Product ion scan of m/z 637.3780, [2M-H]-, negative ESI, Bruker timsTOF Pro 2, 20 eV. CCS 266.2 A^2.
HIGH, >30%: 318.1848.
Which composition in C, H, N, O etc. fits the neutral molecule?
C14H29N3O3S
Which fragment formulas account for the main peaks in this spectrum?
318.1848 C14H28N3O3S-
